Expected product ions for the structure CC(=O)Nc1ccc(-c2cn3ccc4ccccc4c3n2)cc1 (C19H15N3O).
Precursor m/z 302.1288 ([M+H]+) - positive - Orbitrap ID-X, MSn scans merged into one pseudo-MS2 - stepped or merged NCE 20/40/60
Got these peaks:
strong (>30%): 302.1286
medium (5-30%): 260.1183 259.1105 261.1023 232.0996 106.0650 231.0917
weak (<5%): 233.1074 243.0917 258.1026 128.0493
